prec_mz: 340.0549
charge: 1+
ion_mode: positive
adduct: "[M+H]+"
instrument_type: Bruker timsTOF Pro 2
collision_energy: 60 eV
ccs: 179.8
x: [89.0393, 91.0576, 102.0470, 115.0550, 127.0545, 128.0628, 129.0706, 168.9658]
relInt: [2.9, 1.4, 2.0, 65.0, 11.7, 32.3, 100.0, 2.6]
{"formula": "C15H18BrNO3", "groups": "amide, alcohol, benzene ring, aryl bromide", "smiles": "O=C(NC1CC(c2ccc(Br)cc2)C1)C1(O)CCOC1", "name": "3-hydroxy-N-[(1r,3r)-3-(4-bromophenyl)cyclobutyl]oxolane-3-carboxamide"}
